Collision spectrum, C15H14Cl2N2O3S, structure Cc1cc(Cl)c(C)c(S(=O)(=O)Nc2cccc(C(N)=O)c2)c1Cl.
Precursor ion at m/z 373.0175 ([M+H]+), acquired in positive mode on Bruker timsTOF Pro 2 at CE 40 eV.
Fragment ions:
{"ms2": [[91.042, 19, "C6H5N+"], [93.058, 15, "C6H7N+"], [107.061, 49, "C6H7N2+"], [117.046, 15], [119.037, 37], [120.045, 31, "C7H6NO+"], [135.056, 18, "C7H7N2O+"], [136.064, 100, "C7H8N2O+"]]}
CCS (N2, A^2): 182.8
